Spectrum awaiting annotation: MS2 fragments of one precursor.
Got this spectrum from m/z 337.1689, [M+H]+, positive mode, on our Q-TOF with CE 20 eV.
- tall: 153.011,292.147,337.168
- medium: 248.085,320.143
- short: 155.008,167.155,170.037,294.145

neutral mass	336.1605
fragments	320.143 C18H23ClNO2+, 292.147 C17H23ClNO+, 153.011 C8H6ClO+
neutral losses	H3N (ammonia) to 320.143, CH3NO (formamide (or NH3 + CO)) to 292.147
formula	C18H25ClN2O2
smiles	Cc1ccc(C(=O)N2CCCC(CC(C)(C)C(N)=O)C2)c(Cl)c1
